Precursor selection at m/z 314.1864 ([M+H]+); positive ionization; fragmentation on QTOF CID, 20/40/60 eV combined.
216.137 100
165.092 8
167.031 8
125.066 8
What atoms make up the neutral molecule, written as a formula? C18H23N3O2. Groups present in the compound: urea, benzene ring, piperidine. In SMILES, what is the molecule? C1CN(C(=O)NCc2ccon2)CC(c2ccccc2)C1(C)C. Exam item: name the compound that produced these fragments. 4,4-dimethyl-N-[(1,2-oxazol-3-yl)methyl]-3-phenylpiperidine-1-carboxamide.
